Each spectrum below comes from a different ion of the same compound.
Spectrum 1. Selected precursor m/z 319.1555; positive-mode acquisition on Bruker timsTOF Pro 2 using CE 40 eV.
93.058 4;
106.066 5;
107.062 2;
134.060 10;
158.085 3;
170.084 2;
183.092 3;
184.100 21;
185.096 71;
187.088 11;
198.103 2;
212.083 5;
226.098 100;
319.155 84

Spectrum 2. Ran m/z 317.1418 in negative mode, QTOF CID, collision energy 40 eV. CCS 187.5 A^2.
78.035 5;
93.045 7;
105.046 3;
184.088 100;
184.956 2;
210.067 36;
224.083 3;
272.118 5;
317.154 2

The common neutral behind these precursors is 318.1482 from 319.1555 as [M+H]+, 318.1491 from 317.1418 as [M-H]-.
Molecular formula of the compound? C19H18N4O
Major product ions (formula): from the [M+H]+ precursor, 226.098 C13H12N3O+; 212.083 C12H10N3O+; 134.060 C8H8NO+; 106.066 C7H8N+; 93.058 C6H7N+
Which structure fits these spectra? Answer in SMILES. O=C(CCc1cccnc1)Nc1ccc(Nc2ccncc2)cc1
